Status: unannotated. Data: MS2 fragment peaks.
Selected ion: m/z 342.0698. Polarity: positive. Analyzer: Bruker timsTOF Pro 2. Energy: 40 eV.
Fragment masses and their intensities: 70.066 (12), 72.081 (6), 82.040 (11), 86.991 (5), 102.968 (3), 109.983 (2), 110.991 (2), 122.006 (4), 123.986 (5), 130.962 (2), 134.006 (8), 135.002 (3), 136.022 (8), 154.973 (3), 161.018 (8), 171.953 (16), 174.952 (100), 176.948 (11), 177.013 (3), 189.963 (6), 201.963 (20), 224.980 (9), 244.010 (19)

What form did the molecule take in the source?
[M+H]+
Which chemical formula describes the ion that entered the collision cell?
C12H16N5O3S2+
Any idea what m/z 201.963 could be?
C6H4NO3S2+
List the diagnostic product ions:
70.066 = pyrrolinium (proline/pyrrolidine immonium)
Proposed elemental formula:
C12H15N5O3S2
Predicted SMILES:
O=C(NCc1c[nH]nn1)c1sccc1S(=O)(=O)N1CCCC1
